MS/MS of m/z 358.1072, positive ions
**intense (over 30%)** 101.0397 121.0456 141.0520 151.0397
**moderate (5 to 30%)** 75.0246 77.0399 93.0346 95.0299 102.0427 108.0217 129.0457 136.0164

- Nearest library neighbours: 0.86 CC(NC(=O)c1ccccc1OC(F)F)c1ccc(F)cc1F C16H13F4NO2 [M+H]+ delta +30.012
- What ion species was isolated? [M+H]+
- Formula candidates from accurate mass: C10H21ClF4N3O2P (+0.9 ppm), C17H15F4NO3 (+3.1 ppm), C13H22F2NO4PS (+6.7 ppm), C10H15N9O4S (+8.8 ppm), C11H20F5NO4S (-9.5 ppm); 101 CHNOPSFCl formulas within 10 ppm
- Give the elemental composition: C17H15F4NO3
- Annotate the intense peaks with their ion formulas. 151.0397 C8H7O3+
- Structure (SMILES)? COc1cccc(C(=O)NC(C)c2ccc(F)cc2F)c1OC(F)F
- MS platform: Bruker timsTOF Pro 2
- Collision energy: 60 eV
- CCS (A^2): 175.4
